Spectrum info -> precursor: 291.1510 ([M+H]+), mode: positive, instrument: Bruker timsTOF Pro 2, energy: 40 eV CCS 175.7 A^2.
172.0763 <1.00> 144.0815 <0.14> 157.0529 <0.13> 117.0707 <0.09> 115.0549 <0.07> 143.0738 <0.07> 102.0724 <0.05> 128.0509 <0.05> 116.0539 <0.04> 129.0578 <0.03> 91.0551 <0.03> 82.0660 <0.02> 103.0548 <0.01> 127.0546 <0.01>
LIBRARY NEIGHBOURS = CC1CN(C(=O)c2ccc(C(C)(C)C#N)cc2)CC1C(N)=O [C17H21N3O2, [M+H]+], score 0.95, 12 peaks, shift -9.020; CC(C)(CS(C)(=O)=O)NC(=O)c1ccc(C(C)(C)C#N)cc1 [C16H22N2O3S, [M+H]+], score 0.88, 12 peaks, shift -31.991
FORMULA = C16H19FN2O2
RDBE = 8
SMILES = CC(C)(C#N)c1ccc(C(=O)N2CC(F)CC2CO)cc1
